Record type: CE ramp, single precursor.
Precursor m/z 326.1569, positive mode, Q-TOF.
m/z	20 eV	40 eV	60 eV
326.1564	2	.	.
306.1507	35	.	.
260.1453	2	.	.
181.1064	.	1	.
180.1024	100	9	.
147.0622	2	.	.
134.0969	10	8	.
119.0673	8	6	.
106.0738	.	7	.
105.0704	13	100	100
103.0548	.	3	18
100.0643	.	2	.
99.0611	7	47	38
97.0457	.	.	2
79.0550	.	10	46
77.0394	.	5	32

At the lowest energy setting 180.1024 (C10H14NO2+) is the base peak; at the highest, 105.0704 (C8H9+) is.
Question: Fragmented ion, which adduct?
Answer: [M+H]+
Question: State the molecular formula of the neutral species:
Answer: C17H21F2NO3
Question: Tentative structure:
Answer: O=C(O)CN(CCc1ccccc1)C(=O)C1CCC(F)(F)CC1
